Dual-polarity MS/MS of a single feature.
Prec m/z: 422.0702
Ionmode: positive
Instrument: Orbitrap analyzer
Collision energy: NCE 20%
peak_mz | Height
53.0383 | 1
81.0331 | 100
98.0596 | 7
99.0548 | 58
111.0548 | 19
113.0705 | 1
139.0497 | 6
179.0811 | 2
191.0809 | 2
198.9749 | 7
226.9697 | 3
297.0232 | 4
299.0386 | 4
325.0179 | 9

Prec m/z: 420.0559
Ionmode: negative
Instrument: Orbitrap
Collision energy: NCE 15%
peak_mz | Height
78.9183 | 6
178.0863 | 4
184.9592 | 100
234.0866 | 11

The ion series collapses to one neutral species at 421.0629 from 422.0702 as [M+H]+, 421.0632 from 420.0559 as [M-H]-.
Question: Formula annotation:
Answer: C18H20BrN3O4
Question: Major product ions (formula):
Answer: from the [M+H]+ precursor, 325.0179 C13H14BrN2O3+, 111.0548 C5H7N2O+, 99.0548 C4H7N2O+, 98.0596 C5H8NO+, 81.0331 C5H5O+
Question: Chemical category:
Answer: Phenol ethers
Question: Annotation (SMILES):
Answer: CC(CC(=O)NCc1ccco1)=NNC(=O)COc1ccc(C)cc1Br
